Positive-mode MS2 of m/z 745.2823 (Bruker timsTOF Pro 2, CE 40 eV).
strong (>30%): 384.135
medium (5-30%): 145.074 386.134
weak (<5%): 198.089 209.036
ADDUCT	[2M+Na]+
NEUTRAL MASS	361.1460
FORMULA	C18H23N3O3S
SMILES	COc1ccc(C)c2c1N(S(=O)(=O)c1cn3c(n1)CCCC3)CCC2
